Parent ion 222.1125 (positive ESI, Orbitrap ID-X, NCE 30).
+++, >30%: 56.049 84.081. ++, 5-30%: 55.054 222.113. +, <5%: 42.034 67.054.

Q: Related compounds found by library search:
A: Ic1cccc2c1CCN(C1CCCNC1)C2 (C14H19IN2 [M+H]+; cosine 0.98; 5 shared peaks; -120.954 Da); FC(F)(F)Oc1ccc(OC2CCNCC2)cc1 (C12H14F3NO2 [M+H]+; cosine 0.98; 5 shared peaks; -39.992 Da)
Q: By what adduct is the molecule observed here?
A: [M+H]+
Q: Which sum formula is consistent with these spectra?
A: C12H15NO3
Q: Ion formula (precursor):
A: C12H16NO3+
Q: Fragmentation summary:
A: 84.081 C5H10N+, 56.049 C3H6N+, 55.054 C4H7+
Q: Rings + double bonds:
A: 6
Q: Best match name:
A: 4-(4-piperidinyloxy)benzoic acid
Q: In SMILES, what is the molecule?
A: O=C(O)c1ccc(OC2CCNCC2)cc1
